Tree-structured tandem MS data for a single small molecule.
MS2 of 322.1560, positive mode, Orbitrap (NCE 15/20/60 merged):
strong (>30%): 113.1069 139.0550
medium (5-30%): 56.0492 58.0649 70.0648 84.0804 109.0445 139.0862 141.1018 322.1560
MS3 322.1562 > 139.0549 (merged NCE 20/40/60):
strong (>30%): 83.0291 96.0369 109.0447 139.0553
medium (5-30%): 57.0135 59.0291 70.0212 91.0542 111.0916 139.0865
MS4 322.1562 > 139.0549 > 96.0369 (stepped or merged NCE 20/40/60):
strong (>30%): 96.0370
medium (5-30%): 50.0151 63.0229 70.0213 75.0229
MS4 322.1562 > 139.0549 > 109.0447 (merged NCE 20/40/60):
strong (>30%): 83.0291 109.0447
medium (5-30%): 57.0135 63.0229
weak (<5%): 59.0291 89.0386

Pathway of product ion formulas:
C16H21FN3O3+ -(C8H13N3O2)-> C8H8FO+ -(C2H3O)-> C6H5F+
C16H21FN3O3+ -(C8H13N3O2)-> C8H8FO+ -(CH2O)-> C7H6F+
{"adduct": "[M+H]+", "formula": "C16H20FN3O3", "smiles": "O=C(NCc1cc(F)cc(OC)c1)N1CCN(C2CC2)C(=O)C1"}
